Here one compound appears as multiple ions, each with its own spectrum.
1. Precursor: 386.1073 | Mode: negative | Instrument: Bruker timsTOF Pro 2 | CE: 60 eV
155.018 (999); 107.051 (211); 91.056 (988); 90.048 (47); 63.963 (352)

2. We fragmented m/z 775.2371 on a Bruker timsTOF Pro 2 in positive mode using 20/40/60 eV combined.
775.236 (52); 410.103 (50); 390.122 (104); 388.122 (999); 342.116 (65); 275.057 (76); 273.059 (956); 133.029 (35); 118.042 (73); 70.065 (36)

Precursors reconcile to 387.1146 from 386.1073 as [M-H]-; 387.1149 from 775.2371 as [2M+H]+.
Formula	C20H21NO5S
Fragments	from the [2M+H]+ precursor, 388.122 C20H22NO5S+, 342.116 C19H20NO3S+, 273.059 C15H13O3S+, 118.042 C8H6O+, 70.065 C4H8N+
Smiles	O=C(c1ccc(CS(=O)(=O)c2ccc(C)cc2)cc1)N1CCCC1C(=O)O
